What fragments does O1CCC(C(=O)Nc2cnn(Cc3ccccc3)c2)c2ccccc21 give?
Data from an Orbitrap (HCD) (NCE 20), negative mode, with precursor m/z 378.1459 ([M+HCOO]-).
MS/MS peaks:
(332.140,100) (C20H18N3O2-)|(44.998,22)|(159.045,6) (C10H7O2-)|(133.065,4) (C9H9O-)
